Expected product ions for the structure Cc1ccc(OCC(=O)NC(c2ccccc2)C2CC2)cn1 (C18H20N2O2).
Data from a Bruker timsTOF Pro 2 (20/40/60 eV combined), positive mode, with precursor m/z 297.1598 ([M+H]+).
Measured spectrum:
Large [over 30%]: 297.1607 110.0608 | Medium [5 to 30%]: 131.0861 91.0548 | Small [up to 5%]: 167.0822 150.0557 129.0704 116.0626 115.0546 82.0656
Ion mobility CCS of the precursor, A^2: 171.5
